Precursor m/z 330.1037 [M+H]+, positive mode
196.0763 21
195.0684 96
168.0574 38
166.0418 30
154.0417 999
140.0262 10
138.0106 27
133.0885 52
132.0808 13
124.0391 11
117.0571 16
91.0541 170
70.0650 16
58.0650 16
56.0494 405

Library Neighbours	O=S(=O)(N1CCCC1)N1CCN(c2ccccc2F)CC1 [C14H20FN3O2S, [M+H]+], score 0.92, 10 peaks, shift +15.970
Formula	C14H20ClN3O2S
Fragments	195.0684 C10H12ClN2+; 168.0574 C9H11ClN+; 154.0417 C8H9ClN+; 133.0885 C9H11N+; 56.0494 C3H6N+
Name	1-(4-chlorophenyl)-4-(1-pyrrolidinylsulfonyl)piperazine
Smiles	O=S(=O)(N1CCCC1)N1CCN(c2ccc(Cl)cc2)CC1
Instrument	Orbitrap ID-X
Collision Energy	NCE 60%
